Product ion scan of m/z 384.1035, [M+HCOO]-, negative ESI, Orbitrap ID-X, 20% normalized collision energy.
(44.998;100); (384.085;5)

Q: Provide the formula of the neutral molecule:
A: C15H18FN3O3S
Q: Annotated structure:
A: CCOc1ccc(S(=O)(=O)N2CC(Cn3ccnc3)C2)cc1F
